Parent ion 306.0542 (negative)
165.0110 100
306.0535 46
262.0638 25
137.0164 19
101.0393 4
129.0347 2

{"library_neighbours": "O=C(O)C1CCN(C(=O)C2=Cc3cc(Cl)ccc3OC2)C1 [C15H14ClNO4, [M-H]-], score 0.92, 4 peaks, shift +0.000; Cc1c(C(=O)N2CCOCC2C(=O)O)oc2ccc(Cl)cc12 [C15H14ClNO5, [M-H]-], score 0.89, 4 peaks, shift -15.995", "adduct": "[M-H]-", "neutral_mass": "307.0611", "formula": "C15H14ClNO4", "fragments": "262.0638 C14H13ClNO2-, 165.0110 C9H6ClO-, 137.0164 C8H6Cl-, 101.0393 C8H5-", "rdbe": "9", "groups": "carboxylic acid, amide, benzene ring, pyrrolidine, furan, aryl chloride", "smiles": "C1(C(=O)O)CCN(C(=O)c2oc3ccc(Cl)cc3c2C)C1", "name": "1-(5-chloro-3-methyl-1-benzofuran-2-carbonyl)pyrrolidine-3-carboxylic acid", "instrument": "Bruker timsTOF Pro 2", "collision_energy": "stepped 20/40/60 eV", "ccs": "186.8"}
